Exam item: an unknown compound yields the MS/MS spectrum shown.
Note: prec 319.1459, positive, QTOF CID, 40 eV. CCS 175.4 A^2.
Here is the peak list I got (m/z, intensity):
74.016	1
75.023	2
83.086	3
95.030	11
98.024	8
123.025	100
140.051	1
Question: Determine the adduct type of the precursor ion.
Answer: [M+H-NH3]+
Question: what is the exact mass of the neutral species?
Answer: 335.1645
Question: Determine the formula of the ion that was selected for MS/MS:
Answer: C17H20FN2O3+
Question: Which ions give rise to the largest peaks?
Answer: 123.025 C7H4FO+, 98.024 C4H4NO2+, 95.030 C6H4F+
Question: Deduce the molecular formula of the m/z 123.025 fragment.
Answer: C7H4FO+
Question: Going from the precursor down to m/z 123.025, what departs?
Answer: C10H16N2O2
Question: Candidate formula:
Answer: C17H22FN3O3
Question: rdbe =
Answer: 8
Question: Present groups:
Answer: amide, benzene ring, aryl fluoride
Question: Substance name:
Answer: N-cyclohexyl-2-[(2-fluorophenyl)formamido]butanediamide
Question: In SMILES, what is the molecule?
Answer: C1CCCCC1NC(=O)C(CC(N)=O)NC(=O)c1ccccc1F
